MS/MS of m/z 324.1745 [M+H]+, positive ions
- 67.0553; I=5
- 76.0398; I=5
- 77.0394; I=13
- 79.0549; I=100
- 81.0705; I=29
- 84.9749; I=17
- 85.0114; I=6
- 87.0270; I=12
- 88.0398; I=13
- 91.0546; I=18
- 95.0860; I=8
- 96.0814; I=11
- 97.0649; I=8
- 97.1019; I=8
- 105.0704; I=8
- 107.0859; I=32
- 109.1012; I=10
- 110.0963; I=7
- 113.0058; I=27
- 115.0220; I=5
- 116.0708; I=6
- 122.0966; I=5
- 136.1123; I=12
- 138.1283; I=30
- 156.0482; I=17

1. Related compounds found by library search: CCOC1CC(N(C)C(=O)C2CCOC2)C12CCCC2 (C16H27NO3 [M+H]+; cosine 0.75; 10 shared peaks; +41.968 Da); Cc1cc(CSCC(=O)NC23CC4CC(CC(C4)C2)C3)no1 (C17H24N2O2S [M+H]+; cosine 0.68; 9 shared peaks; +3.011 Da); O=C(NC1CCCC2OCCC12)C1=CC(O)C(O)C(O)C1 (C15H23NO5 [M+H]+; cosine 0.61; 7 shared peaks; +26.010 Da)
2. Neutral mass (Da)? 323.1667
3. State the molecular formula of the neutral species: C16H25N3O2S
4. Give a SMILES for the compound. n1nsc(C(=O)N(C)C2CC(OCC)C23CCCC3)c1CC
5. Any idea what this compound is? N-{3-ethoxyspiro[3.4]octan-1-yl}-4-ethyl-N-methyl-1,2,3-thiadiazole-5-carboxamide
6. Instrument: Bruker timsTOF Pro 2
7. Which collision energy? 40 eV
8. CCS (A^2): 174.6
